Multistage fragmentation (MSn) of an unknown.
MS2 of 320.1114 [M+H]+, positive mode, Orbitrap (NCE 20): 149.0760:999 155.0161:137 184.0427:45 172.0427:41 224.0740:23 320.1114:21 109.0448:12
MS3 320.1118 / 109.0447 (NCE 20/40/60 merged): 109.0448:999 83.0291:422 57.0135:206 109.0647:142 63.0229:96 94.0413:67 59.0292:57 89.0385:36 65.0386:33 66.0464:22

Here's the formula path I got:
C17H19FNO2S+, minus C10H13NO2S gives C7H6F+
Give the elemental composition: C17H18FNO2S. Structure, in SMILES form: Cc1ccc(S(=O)(=O)N2CCCC2c2ccc(F)cc2)cc1. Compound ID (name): Ro 67-7476.
